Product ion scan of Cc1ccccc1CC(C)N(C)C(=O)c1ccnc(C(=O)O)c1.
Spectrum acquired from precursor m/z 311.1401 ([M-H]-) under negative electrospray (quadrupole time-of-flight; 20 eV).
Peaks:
> 30 %: [311.141 [C18H19N2O3-]	267.151 [C17H19N2O-]]
5–30 %: [135.056 [C7H7N2O-]	105.072 [C8H9-]	161.072 [C9H9N2O-]	188.109 [C12H14NO-]	78.035 [C5H4N-]]
≤ 5 %: [131.086 [C10H11-]	210.093	131.050	192.082]
